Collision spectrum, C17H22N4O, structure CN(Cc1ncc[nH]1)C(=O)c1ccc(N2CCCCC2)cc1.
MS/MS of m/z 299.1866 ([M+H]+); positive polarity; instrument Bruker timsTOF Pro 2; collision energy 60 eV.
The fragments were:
77.0395 | 11%; 91.0550 | 12%; 92.0501 | 17%; 104.0500 | 31%; 117.0581 | 19%; 118.0658 | 28%; 130.0660 | 15%; 132.0812 | 42%; 144.0812 | 12%; 145.0887 | 13%; 160.1125 | 42%; 188.1075 | 100%
Ion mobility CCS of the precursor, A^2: 270.0
